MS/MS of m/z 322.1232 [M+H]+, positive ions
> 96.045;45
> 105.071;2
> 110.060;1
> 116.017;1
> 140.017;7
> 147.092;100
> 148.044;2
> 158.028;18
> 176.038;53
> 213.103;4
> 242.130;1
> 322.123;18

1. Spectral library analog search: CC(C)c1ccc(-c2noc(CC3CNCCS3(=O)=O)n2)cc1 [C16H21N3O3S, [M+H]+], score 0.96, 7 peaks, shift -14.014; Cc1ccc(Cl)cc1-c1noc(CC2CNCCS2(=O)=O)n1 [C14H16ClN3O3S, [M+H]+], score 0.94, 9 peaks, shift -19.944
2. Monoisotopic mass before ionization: 321.1147
3. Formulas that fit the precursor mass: C20H16FNO2 (-1.8 ppm), C7H21ClFN7O2S (+2.9 ppm), C15H19N3O3S (+3.8 ppm), C12H20F5NOS (-8.3 ppm), C15H22ClF2NS (+9.2 ppm); 53 CHNOPSFCl formulas within 10 ppm
4. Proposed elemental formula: C15H19N3O3S
5. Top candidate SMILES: Cc1cc(C)cc(-c2noc(CC3CNCCS3(=O)=O)n2)c1
6. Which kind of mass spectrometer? Bruker timsTOF Pro 2
7. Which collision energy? 20 eV
8. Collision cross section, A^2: 174.5
